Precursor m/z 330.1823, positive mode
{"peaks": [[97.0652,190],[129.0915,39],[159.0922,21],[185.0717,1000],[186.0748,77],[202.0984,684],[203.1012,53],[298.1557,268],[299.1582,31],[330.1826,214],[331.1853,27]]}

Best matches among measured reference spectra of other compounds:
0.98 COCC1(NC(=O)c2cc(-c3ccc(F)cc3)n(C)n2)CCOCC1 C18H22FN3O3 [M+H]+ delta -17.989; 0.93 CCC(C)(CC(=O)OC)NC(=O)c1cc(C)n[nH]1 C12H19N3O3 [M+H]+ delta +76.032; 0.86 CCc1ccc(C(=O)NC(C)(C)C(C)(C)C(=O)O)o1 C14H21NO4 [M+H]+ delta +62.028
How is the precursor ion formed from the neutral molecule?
[M+H]+
Enter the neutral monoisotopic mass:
329.1739
Formulas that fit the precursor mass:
C18H23N3O3 (+3.3 ppm), C12H25F2N3O5 (-3.7 ppm), C12H28ClN3O5 (+9.9 ppm); 35 CHNOPSFCl formulas within 10 ppm
Chemical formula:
C18H23N3O3
Main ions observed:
298.1557 C17H20N3O2+; 202.0984 C11H12N3O+; 185.0717 C11H9N2O+
2D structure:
COCC1(NC(=O)c2ccc(-n3cccn3)c(C)c2)CCOCC1
Instrument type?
Bruker timsTOF Pro 2
CE:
20 eV
Collision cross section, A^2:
182.5
